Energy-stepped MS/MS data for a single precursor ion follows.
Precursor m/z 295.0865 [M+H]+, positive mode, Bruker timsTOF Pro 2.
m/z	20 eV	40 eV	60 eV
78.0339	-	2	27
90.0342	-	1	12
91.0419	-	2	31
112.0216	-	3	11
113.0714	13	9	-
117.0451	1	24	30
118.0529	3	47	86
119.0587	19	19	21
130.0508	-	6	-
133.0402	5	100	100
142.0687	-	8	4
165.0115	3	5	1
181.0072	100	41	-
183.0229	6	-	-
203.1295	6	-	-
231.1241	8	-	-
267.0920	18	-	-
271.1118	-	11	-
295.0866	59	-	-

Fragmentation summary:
267.0920 C11H15N4O2S+; 181.0072 C7H5N2O2S+; 118.0529 C7H6N2+; 117.0451 C7H5N2+; 113.0714 C5H9N2O+; 78.0339 C5H4N+
Composition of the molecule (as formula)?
C12H14N4O3S
Connectivity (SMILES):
CC1CN(S(=O)(=O)c2c[nH]c3ncccc23)CC(=O)N1
Name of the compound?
6-methyl-4-{1H-pyrrolo[2,3-b]pyridine-3-sulfonyl}piperazin-2-one
